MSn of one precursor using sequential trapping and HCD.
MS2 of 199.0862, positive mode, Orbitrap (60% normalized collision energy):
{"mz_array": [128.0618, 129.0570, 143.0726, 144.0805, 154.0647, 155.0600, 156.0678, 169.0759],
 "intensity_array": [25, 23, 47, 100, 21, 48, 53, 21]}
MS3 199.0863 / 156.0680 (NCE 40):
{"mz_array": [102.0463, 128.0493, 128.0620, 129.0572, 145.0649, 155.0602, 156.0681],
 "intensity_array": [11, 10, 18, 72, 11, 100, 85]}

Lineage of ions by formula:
C12H11N2O+, minus C2H3O gives C10H8N2+
{"adduct": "[M+H-H2O]+", "formula": "C12H12N2O2", "smiles": "c1cccc2c1c(C1CC1C(=O)O)nn2C"}
